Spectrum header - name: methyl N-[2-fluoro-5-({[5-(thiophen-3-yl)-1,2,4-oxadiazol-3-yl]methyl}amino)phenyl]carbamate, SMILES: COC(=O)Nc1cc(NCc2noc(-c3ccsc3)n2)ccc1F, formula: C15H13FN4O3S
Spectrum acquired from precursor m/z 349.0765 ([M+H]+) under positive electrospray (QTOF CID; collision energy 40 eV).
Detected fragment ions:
strong (>30%): 110.9903 165.0466 197.0729
medium (5-30%): 144.0562
weak (<5%): 137.0275 171.0431 187.0612 190.0419
